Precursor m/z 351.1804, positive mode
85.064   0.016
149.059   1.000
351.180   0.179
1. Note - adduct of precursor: [M+H]+
2. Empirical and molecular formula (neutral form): C20H22N4O2
3. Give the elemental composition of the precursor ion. C20H23N4O2+
4. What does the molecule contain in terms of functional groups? amide, methoxy, benzene ring, pyridine, pyrrolidine, imidazole
5. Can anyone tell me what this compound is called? 1-(3-METHOXY-4-METHYLBENZOYL)-3-{3-METHYL-3H-IMIDAZO[4,5-B]PYRIDIN-2-YL}PYRROLIDINE
6. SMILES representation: c1ccnc2c1nc(C1CCN(C(=O)c3ccc(C)c(OC)c3)C1)n2C
7. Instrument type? Orbitrap ID-X
8. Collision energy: 30% (normalized)
